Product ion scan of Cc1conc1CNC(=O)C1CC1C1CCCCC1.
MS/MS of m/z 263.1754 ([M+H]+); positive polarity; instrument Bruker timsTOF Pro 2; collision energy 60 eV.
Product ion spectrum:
High (30-100%) at m/z 105.0703, 91.0546, 79.0545.
Mid (5-30%) at m/z 103.0546, 81.0705, 77.0391, 67.0547, 65.0391.
Low (0-5%) at m/z 117.0702, 107.0866.
Ion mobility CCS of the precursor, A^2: 168.9
